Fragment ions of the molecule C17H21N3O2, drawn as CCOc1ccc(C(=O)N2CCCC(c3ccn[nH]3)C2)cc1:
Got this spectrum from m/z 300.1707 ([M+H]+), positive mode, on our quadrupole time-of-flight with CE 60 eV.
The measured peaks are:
Mass = 65.0387 93.0335 121.0289 149.0604
Rel. Int. = 0.12 0.64 1.00 0.04
Collision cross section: 172.2
